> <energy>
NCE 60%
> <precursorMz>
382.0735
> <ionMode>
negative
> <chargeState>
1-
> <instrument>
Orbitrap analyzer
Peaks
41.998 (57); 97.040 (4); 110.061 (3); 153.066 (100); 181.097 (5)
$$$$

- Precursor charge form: [M-H]-
- What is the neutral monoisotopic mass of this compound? 383.0803
- Formula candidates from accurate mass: C10H18ClF4N5O2S (+0.5 ppm), C17H19Cl2N3O3 (+1.1 ppm), C10H23FNO9PS (-1.9 ppm), C11H20Cl2N7O2P (+3.8 ppm), C18H19F2NO2S2 (-4.6 ppm); 82 CHNOPSFCl formulas within 5 ppm
- Which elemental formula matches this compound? C17H19Cl2N3O3
- Which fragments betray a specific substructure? 41.998 = cyanate
- Resolved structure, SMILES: CC(C(=O)NCc1ccc(Cl)cc1Cl)N1C(=O)NC2(CCCC2)C1=O
